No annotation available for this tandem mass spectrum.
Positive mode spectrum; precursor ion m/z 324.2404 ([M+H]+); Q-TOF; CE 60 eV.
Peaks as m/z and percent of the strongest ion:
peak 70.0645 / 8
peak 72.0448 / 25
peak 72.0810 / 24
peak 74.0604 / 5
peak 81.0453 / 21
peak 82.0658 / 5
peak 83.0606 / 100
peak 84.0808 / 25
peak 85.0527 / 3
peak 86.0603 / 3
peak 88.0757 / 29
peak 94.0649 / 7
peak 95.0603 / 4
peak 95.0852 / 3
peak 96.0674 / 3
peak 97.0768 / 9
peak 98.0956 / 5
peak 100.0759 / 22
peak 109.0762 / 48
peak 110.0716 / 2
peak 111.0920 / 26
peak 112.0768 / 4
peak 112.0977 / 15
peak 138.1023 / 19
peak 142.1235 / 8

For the [M+H]+ case the neutral comes to 324.2404 - 1.0073 = 323.2331 Da.
Got 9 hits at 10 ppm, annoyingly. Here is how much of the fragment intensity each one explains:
C13H30FN5O3 -0.4 ppm, 38%
C16H29N5O2 +3.1 ppm, 96%
C11H27F2N9 -8.1 ppm, 72%
C21H29N3 -9.4 ppm, 73%
m/z 88.0757 -> C4H10NO+ (from C16H29N5O2); no match within C21H29N3.
Top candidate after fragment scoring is C16H29N5O2 at +3.1 ppm with RDBE 5.
Assign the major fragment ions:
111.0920 C6H11N2+, loss of C10H19N3O2
109.0762 C6H9N2+, loss of C10H21N3O2
88.0757 C4H10NO+, loss of C12H20N4O
84.0808 C5H10N+, loss of C11H20N4O2
83.0606 C4H7N2+, loss of C12H23N3O2
72.0810 C4H10N+, loss of C12H20N4O2
72.0448 C3H6NO+, loss of C13H24N4O
Fragments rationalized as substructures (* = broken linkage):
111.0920 *CCn1cc(C)cn1
109.0762 *CCn1cc(C)cn1
88.0757 *N1CCOCC1
83.0606 *n1cc(C)cn1
The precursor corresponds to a C16H29N5O2 species with structure Cc1cnn(CCNCC(=O)NCC(C)(C)N2CCOCC2)c1.
